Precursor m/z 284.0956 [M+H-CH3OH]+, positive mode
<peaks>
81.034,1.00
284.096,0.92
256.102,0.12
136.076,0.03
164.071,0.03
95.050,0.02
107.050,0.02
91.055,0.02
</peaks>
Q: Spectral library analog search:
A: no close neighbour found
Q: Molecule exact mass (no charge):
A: 315.1140
Q: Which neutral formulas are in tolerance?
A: C14H21NO5S (+1.6 ppm), C17H18ClN3O (+2.2 ppm), C10H15ClFN9 (+7.1 ppm); 43 CHNOPSFCl formulas within 10 ppm
Q: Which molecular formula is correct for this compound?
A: C14H21NO5S
Q: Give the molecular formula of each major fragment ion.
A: 256.102 C12H18NO3S+; 81.034 C5H5O+
Q: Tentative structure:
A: COCc1ccc(C(=O)N2CCC(C)(C)S(=O)(=O)CC2)o1
Q: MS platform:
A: Bruker timsTOF Pro 2
Q: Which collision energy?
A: 20/40/60 eV combined
Q: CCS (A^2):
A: 171.8
